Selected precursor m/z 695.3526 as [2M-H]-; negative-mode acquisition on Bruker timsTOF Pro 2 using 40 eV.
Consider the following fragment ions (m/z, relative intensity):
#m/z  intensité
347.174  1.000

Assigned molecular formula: C17H24N4O4.
